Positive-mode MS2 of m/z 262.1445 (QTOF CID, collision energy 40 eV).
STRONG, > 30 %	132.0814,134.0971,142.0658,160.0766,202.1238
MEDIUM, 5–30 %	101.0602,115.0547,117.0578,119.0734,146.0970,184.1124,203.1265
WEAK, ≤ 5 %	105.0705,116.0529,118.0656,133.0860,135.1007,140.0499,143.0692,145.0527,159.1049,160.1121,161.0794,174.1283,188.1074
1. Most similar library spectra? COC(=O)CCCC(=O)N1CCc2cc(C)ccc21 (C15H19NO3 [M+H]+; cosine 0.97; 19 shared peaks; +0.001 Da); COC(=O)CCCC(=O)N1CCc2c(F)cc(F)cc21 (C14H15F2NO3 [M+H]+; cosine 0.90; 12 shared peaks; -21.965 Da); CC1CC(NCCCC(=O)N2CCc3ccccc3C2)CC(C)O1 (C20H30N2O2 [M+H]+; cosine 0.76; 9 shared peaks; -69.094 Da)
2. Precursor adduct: [M+H]+
3. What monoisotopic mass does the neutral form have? 261.1365
4. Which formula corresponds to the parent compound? C15H19NO3
5. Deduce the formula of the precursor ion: C15H20NO3+
6. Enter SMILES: COC(=O)CCCC(=O)N1CCc2c(C)cccc21
7. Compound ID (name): methyl 5-(4-methyl-2,3-dihydro-1H-indol-1-yl)-5-oxopentanoate
